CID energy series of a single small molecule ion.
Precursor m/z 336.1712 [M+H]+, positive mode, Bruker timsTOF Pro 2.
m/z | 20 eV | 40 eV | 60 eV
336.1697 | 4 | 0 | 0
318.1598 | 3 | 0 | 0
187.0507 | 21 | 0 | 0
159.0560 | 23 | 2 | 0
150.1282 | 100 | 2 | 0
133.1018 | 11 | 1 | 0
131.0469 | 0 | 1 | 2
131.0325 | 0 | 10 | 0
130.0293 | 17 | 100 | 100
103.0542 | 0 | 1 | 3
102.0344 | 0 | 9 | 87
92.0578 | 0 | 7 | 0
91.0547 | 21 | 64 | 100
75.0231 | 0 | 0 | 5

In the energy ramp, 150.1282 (C10H16N+) starts as the base peak and 130.0293 (C8H4NO+) ends as it.
Top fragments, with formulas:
187.0507 C10H7N2O2+, 159.0560 C9H7N2O+, 150.1282 C10H16N+, 133.1018 C10H13+, 130.0293 C8H4NO+, 102.0344 C7H4N+, 91.0547 C7H7+
Chemical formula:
C20H21N3O2
Elucidated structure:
CC(CCc1ccccc1)NC(=O)CNC(=O)c1ccc(C#N)cc1
